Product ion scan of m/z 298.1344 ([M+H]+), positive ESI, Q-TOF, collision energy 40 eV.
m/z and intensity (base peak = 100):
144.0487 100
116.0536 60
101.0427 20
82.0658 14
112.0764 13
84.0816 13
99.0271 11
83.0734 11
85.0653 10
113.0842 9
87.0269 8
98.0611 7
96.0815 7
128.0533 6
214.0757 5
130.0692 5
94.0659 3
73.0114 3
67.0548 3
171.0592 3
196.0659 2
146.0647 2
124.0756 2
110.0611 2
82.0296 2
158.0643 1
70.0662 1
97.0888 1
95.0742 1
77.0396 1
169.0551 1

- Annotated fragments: 144.0487 C6H10NOS+; 116.0536 C5H10NS+; 112.0764 C6H10NO+; 101.0427 C5H9S+; 99.0271 C5H7S+; 84.0816 C5H10N+; 83.0734 C5H9N+; 82.0658 C5H8N+
- Neutral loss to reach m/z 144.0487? C6H10N4O
- Give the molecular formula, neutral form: C12H19N5O2S
- Functional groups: lactam; thioether
- Propose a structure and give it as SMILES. O=C1NCCCCC1Sc1nnnn1C1CCOCC1
